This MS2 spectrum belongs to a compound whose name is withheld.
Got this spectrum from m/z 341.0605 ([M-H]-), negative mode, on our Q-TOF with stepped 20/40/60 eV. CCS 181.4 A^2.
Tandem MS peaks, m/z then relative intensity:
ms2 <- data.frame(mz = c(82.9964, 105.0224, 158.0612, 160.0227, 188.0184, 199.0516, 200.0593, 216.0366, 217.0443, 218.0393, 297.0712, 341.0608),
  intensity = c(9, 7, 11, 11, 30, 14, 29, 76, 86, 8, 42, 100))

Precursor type [M-H]-; M(neutral) = 341.0605 + 1.0073 = 342.0678 Da.
Elemental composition C17H14N2O4S (+1.0 ppm, RDBE 12), picked from 110 formulas within 10 ppm.
Main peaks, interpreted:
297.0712 C16H13N2O2S-, loss of carbon dioxide (CO2)
217.0443 C11H9N2OS-, loss of C6H4O3
216.0366 C11H8N2OS-, loss of C6H5O3
200.0593 C11H8N2O2-, loss of C6H5O2S
199.0516 C11H7N2O2-, loss of C6H6O2S
105.0224 C6H3NO-, loss of C11H10NO3S
82.9964 C4H3S-, loss of C13H10N2O4
Candidate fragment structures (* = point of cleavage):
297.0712 *c1cccc(C(=O)N(Cc2ccco2)Cc2cccs2)n1
217.0443 *c1cccc(C(=O)N(*)Cc2cccs2)n1
216.0366 *c1cccc(C(=O)N(*)Cc2cccs2)n1
200.0593 *c1cccc(C(=O)N(*)Cc2ccco2)n1
In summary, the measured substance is c1ccc(CN(Cc2ccco2)C(=O)c2cccc(C(=O)O)n2)s1, of composition C17H14N2O4S.
